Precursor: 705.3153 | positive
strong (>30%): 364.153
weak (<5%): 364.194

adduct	[2M+Na]+
formula	C20H23NO4
precursor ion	C40H46N2NaO8+
instrument	Bruker timsTOF Pro 2
collision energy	stepped 20/40/60 eV
ccs	252.5
